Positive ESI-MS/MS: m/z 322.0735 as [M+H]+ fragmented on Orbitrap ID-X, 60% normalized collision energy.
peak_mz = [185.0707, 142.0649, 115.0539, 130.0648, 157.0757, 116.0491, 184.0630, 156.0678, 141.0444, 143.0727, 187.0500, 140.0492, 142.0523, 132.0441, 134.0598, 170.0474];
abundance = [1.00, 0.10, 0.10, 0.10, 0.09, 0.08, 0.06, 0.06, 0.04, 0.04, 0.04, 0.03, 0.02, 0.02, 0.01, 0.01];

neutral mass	321.0669
formula	C18H12ClN3O
precursor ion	C18H13ClN3O+
fragments	143.0727 C10H9N+, 142.0649 C10H8N+, 130.0648 C9H8N+
groups	benzene ring; pyridine; aryl chloride
smiles	Cc1cc(-c2nnc(-c3cccc(Cl)c3)o2)c2ccccc2n1
